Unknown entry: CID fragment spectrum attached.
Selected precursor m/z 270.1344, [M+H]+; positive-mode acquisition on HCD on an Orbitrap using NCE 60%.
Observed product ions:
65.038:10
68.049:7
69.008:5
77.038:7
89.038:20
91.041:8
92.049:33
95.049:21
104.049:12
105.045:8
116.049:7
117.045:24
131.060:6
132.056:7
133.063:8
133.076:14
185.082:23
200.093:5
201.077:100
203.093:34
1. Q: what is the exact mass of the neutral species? 269.1277
2. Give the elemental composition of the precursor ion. C14H16N5O+
3. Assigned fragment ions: 203.093 C10H11N4O+; 201.077 C10H9N4O+; 185.082 C10H9N4+; 77.038 C6H5+; 68.049 C4H6N+
4. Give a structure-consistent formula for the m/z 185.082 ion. C10H9N4+
5. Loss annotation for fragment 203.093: C4H5N
6. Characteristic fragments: 77.038 = phenyl
7. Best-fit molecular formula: C14H15N5O
8. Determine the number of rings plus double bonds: 10
9. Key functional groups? amide, nitrile, benzene ring
10. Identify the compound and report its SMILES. Cc1nc(NC(=O)C(C)(C)C#N)nn1-c1ccccc1
